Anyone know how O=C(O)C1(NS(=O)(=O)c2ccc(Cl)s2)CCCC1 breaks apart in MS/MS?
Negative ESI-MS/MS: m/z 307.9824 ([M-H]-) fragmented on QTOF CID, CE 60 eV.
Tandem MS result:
	80.981	1.00
	116.957	0.43
	77.966	0.28
	159.953	0.28
